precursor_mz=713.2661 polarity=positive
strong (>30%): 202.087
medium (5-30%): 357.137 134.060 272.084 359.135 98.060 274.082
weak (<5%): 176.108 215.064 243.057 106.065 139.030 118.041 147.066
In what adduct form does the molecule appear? [2M+H]+. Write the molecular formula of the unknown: C20H21ClN2O2. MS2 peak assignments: 357.137 C20H22ClN2O2+, 272.084 C16H15ClNO+, 202.087 C12H12NO2+, 134.060 C8H8NO+, 98.060 C5H8NO+. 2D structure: N(CCc1cccc(Cl)c1)C(=O)c1ccc(CN2CCCC2=O)cc1. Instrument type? Bruker timsTOF Pro 2. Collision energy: 60 eV. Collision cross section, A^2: 256.2.
